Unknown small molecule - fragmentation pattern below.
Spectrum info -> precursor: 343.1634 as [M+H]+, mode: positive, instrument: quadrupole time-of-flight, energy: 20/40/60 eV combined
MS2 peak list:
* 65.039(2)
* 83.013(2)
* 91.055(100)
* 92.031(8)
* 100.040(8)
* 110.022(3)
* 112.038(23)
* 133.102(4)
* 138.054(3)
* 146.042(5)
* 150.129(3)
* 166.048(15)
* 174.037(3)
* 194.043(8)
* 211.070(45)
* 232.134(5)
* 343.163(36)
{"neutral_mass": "342.1555", "precursor_ion": "C17H22F3N2O2+", "fragments": "232.134 C14H18NO2+; 211.070 C7H10F3N2O2+; 194.043 C7H7F3NO2+; 166.048 C6H7F3NO+; 112.038 C3H5F3N+; 110.022 C3H3F3N+; 100.040 C4H6NO2+; 92.031 C3H4F2N+", "formula": "C17H21F3N2O2", "rdbe": "7", "groups": "amide, lactam, benzene ring, trifluoromethyl", "smiles": "CC(CCc1ccccc1)NC(=O)C1CC(=O)N(CC(F)(F)F)C1"}
